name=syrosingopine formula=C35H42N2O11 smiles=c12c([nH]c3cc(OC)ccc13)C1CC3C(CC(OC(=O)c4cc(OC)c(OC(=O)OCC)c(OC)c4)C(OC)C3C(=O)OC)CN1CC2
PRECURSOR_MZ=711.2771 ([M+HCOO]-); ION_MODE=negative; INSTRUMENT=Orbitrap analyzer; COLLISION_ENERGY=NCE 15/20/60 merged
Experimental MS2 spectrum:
# S [>30%]
665.270
# M [5-30%]
269.065 / 210.053 / 195.029 / 153.055 / 123.008 / 89.024
